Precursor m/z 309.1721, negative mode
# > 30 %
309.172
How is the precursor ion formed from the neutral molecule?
[M-H]-
exact_mass_neutral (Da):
310.1794
Give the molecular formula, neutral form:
C18H22N4O
Which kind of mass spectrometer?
Orbitrap ID-X
Energy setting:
NCE 20
